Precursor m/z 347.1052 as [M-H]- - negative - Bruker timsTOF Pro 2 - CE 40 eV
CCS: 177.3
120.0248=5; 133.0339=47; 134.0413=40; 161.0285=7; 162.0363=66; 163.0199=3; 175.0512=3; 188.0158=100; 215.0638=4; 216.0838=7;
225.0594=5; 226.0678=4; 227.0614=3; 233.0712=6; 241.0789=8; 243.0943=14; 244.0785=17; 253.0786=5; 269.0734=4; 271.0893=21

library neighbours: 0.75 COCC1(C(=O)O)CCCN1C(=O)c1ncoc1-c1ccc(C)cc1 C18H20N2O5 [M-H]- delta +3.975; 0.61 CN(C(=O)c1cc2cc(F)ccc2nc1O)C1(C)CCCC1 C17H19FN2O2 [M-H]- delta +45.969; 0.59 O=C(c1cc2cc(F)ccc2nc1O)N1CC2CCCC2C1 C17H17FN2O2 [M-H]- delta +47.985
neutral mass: 348.1121
formula: C17H17FN2O5
rdbe: 10
smiles: COCC1(C(=O)O)CCCN1C(=O)c1ncoc1-c1ccc(F)cc1
name: 1-[5-(4-fluorophenyl)-1,3-oxazole-4-carbonyl]-2-(methoxymethyl)pyrrolidine-2-carboxylic acid
